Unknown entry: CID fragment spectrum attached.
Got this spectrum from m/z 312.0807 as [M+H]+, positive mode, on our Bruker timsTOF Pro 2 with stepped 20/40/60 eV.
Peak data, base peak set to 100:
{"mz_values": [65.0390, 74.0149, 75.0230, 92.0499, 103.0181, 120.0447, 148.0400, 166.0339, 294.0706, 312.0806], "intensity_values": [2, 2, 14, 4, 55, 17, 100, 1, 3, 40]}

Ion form [M+H]+; neutral M computed as 312.0807 - 1.0073 = 311.0734.
Mass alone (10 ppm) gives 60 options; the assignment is C16H13N3O2S, error +1.9 ppm, RDBE 12.
Annotated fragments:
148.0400 C8H6NO2+, loss of C8H8N2S
120.0447 C7H6NO+, loss of C9H8N2OS
103.0181 C7H3O+, loss of C9H11N3OS
92.0499 C6H6N+, loss of C10H8N2O2S
75.0230 C6H3+, loss of C10H11N3O2S
These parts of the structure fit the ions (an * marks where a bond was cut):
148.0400 *C(=O)c1ccc(C(N)=O)cc1
120.0447 *c1ccc(C(N)=O)cc1
75.0230 *c1ccc(*)cc1
The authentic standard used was N1-(6-methyl-1,3-benzothiazol-2-yl)benzene-1,4-dicarboxamide, C16H13N3O2S, SMILES Cc1ccc2nc(NC(=O)c3ccc(C(N)=O)cc3)sc2c1.
